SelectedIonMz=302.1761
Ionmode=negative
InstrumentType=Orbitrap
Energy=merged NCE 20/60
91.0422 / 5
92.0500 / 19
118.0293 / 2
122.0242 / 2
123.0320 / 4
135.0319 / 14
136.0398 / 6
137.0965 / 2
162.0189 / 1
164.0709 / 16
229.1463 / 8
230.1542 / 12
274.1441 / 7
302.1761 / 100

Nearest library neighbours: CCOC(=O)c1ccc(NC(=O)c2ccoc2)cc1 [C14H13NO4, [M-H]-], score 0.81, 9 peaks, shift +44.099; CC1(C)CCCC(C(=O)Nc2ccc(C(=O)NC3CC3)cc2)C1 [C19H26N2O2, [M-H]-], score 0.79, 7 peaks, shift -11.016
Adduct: [M-H]-
Possible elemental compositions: C18H25NO3 (-0.2 ppm), C12H26N5O2P (+3.2 ppm), C15H26FNO4 (-4.0 ppm); 9 CHNOPSFCl formulas within 5 ppm
Which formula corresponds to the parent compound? C18H25NO3
Give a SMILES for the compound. CCOC(=O)c1ccc(NC(=O)CCC2CCCCC2)cc1
Record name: ethyl 4-[(3-cyclohexylpropanoyl)amino]benzoate
